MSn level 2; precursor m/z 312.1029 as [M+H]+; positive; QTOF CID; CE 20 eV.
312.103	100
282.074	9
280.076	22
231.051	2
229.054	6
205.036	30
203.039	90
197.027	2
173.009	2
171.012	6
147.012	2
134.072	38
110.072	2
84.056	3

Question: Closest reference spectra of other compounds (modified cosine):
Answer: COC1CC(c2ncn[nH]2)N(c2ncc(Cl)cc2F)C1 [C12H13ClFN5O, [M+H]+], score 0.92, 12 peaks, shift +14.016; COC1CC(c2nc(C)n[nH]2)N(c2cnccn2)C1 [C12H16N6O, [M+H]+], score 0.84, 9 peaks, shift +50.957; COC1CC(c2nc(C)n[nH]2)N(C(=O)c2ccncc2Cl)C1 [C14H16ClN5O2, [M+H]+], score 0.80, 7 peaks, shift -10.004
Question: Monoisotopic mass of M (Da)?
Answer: 311.0949
Question: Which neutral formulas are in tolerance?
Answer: C14H13N7S (+1.0 ppm), C13H15ClFN5O (+2.3 ppm), C8H15F2N7O2S (-6.4 ppm), C11H19FNO6P (+7.1 ppm), C10H15F2N3O6 (+8.8 ppm); 47 CHNOPSFCl formulas within 10 ppm
Question: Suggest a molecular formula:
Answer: C13H15ClFN5O
Question: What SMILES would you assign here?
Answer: c1(N2CC(OC)CC2c2nc(C)n[nH]2)ncc(Cl)cc1F
